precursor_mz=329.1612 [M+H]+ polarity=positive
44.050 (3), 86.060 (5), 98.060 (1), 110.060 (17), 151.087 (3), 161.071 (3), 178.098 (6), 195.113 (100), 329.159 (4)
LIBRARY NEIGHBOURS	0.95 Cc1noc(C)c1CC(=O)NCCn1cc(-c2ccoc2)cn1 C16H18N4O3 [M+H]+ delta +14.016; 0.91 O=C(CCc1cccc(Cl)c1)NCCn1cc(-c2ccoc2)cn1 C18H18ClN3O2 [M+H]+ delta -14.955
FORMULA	C17H20N4O3
FRAGMENTS	195.113 C10H15N2O2+, 178.098 C9H12N3O+, 161.071 C9H9N2O+, 151.087 C8H11N2O+, 110.060 C6H8NO+, 86.060 C4H8NO+
SMILES	Cc1noc(C)c1CCC(=O)NCCn1cc(-c2ccco2)cn1
INSTRUMENT	Orbitrap ID-X
COLLISION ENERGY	NCE 30%
